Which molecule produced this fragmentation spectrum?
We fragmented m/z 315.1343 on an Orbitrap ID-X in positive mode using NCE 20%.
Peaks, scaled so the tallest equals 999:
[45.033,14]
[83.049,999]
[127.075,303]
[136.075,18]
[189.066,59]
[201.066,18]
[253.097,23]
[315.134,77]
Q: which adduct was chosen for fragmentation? [M+H]+. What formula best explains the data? C17H18N2O4. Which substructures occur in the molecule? amide; benzene ring; piperidine. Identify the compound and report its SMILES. O=C(c1cc(-c2ccccc2)on1)N1CCC2(CC1)OCCO2.
